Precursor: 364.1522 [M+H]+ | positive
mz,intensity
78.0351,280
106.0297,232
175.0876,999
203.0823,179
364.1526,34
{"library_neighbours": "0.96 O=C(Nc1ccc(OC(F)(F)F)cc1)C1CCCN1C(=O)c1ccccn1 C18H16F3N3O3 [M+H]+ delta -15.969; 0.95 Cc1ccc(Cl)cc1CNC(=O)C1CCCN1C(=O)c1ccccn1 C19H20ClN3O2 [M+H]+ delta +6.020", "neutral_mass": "363.1444", "formula": "C18H17N7O2", "fragments": "203.0823 C11H11N2O2+; 175.0876 C10H11N2O+; 106.0297 C6H4NO+; 78.0351 C5H4N+", "groups": "amide; pyridine; pyrrolidine; pyrazole; pyrimidine", "name": "(2S)-1-(pyridine-2-carbonyl)-N-[1-(pyrimidin-2-yl)-1H-pyrazol-4-yl]pyrrolidine-2-carboxamide", "smiles": "O=C(Nc1cnn(-c2ncccn2)c1)C1CCCN1C(=O)c1ccccn1", "instrument": "Bruker timsTOF Pro 2", "collision_energy": "20/40/60 eV combined", "ccs": "190.2"}
